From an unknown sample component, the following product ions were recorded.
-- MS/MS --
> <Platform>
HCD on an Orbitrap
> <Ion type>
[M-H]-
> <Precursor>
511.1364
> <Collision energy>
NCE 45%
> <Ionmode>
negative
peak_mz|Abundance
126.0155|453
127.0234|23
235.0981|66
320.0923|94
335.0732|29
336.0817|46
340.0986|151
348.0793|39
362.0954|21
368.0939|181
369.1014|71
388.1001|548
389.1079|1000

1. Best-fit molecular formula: C24H22F2N6O3S
2. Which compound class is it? Organic oxygen compounds > Organooxygen compounds > Carbonyl compounds
3. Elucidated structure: CCN(C)S(=O)(=O)Nc1ccc(F)c(C(=O)c2c[nH]c3ncc(-c4cnc(C5CC5)nc4)cc23)c1F
